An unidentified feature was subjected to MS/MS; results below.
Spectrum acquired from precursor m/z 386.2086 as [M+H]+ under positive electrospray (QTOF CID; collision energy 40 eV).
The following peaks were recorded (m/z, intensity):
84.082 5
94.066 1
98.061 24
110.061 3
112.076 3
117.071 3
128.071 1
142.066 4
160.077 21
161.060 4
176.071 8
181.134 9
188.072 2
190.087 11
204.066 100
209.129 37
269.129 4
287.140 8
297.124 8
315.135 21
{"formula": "C21H27N3O4", "smiles": "O=C(O)c1cccc2c1CN(C(=O)C1CCCN(C(=O)N3CCCC3)C1)CC2"}
